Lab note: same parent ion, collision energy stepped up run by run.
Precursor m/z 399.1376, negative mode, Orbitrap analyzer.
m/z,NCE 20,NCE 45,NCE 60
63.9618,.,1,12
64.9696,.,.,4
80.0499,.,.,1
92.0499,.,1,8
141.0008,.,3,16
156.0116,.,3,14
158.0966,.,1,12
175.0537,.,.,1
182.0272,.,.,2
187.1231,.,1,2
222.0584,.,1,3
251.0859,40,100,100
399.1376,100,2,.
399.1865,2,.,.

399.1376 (C21H23N2O4S-) dominates at low energy and 251.0859 (C12H15N2O2S-) at high energy.
{"adduct": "[M-H]-", "fragments": "251.0859 C12H15N2O2S-, 158.0966 C11H12N-, 156.0116 C6H6NO2S-, 141.0008 C6H5O2S-, 63.9618 O2S-", "formula": "C21H24N2O4S", "smiles": "COc1cccc(CC(=O)N2CC3CC2CC3NS(=O)(=O)c2ccccc2)c1"}
